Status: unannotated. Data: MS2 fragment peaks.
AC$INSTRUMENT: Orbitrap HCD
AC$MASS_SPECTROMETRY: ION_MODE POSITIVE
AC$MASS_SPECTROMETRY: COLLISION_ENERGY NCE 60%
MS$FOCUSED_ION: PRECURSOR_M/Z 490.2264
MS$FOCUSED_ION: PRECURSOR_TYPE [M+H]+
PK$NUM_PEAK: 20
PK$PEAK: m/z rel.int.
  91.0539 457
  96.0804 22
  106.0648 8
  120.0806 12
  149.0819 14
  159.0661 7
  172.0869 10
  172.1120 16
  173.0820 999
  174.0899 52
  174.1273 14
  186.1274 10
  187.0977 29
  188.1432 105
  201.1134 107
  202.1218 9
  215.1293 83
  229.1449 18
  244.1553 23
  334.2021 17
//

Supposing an [M+H]+ ion, M works out to 490.2264 - 1.0073 = 489.2191 Da.
Of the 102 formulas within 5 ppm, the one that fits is C27H31N5O2S (-1.5 ppm, RDBE 15).
Fragment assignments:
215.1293 C12H15N4+, loss of C15H17NO2S
201.1134 C11H13N4+, loss of C16H19NO2S
188.1432 C13H18N+, loss of C14H14N4O2S
174.0899 C9H10N4+, loss of C18H22NO2S
173.0820 C9H9N4+, loss of C18H23NO2S
91.0539 C7H7+, loss of C20H25N5O2S; benzyl/tropylium
Proposed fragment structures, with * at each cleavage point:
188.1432 *C1CN(Cc2ccccc2)CCC1C
The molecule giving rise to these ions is Cc1ccc(S(=O)(=O)n2ccc3c(N(C)C4CN(Cc5ccccc5)CCC4C)ncnc32)cc1 (C27H31N5O2S).
Chiral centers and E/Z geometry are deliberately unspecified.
